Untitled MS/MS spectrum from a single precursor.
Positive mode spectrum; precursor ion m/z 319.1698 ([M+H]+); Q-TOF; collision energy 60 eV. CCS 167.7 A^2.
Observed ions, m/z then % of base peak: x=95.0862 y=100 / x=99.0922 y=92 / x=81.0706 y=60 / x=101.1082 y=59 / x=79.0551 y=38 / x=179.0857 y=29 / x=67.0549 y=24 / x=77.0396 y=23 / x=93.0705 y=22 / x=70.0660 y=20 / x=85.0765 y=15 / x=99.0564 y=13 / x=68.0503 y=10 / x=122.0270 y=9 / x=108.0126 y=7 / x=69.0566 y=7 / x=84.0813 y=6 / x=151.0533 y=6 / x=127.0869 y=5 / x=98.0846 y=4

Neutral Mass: 318.1613
Precursor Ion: C14H27N2O4S+
Fragments: 101.1082 C5H13N2+, 99.0922 C5H11N2+, 95.0862 C7H11+, 81.0706 C6H9+, 79.0551 C6H7+
Formula: C14H26N2O4S
Rdbe: 3
Groups: amide, alcohol, sulfonamide
Smiles: CS(=O)(=O)N1CCCN(C(=O)CC2CCCCC2O)CC1
Name: 2-[(1S,2R)-2-hydroxycyclohexyl]-1-(4-methanesulfonyl-1,4-diazepan-1-yl)ethan-1-one
